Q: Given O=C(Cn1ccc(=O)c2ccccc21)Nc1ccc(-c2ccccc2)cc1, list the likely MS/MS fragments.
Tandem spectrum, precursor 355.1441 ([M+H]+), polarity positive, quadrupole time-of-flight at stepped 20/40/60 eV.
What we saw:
|| mass/charge || int || ion ||
|| 355.1447 || 100 || C23H19N2O2+ ||
|| 146.0609 || 36 || C9H8NO+ ||
|| 182.0974 || 19 || C13H12N+ ||
|| 165.0705 || 9 ||  ||
|| 155.0861 || 6 || C12H11+ ||
|| 152.0625 || 3 || C12H8+ ||
|| 153.0704 || 3 || C12H9+ ||
|| 154.0781 || 2 || C12H10+ ||
|| 180.0814 || 2 || C13H10N+ ||
|| 158.0610 || 2 || C10H8NO+ ||
|| 210.0917 || 2 || C14H12NO+ ||
|| 141.0709 || 2 ||  ||
|| 159.0685 || 2 || C10H9NO+ ||
Ion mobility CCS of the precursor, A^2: 192.8
